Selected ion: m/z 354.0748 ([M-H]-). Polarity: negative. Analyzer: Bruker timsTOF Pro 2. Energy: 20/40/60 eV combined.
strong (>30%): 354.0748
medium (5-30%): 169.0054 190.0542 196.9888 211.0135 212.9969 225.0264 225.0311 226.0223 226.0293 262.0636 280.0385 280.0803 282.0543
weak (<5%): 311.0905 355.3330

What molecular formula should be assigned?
C16H18ClNO6
Candidate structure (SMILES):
O=C(O)CN(C(=O)c1cc(Cl)c2c(c1)OCCO2)C1CCOCC1
